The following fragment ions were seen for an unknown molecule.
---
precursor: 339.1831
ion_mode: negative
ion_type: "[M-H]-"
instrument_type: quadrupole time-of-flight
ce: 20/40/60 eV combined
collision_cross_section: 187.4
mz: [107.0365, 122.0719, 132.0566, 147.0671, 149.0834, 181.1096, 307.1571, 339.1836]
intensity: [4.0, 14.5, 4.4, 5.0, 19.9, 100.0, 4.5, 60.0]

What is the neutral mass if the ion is [M-H]-? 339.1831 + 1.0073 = 340.1904 Da.
Formula: C19H24N4O2, +1.3 ppm, RDBE 10 (one of 38 candidates at 10 ppm).
Main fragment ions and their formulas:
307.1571 C18H19N4O-, loss of methanol (CH4O)
181.1096 C8H13N4O-, loss of C11H10O
149.0834 C7H9N4-, loss of C12H14O2
147.0671 C7H7N4-, loss of C12H16O2
132.0566 C7H6N3-, loss of C12H17NO2
122.0719 C6H8N3-, loss of C13H15NO2
107.0365 C4H3N4-, loss of C15H20O2
Assign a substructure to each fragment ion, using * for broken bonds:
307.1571 *C1CC(c2nc(C)n[nH]2)N(C(=O)CCC=Cc2ccccc2)C1
181.1096 *N1CC(OC)CC1c1nc(C)n[nH]1
149.0834 *C1CC(c2nc(C)n[nH]2)N(*)C1
147.0671 *C1CC(c2nc(C)n[nH]2)N(*)C1
Answer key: 1-[(2S,4R)-4-methoxy-2-(3-methyl-1H-1,2,4-triazol-5-yl)pyrrolidin-1-yl]-5-phenylpent-4-en-1-one (C19H24N4O2); SMILES C(CC=Cc1ccccc1)C(=O)N1CC(OC)CC1c1nc(C)n[nH]1
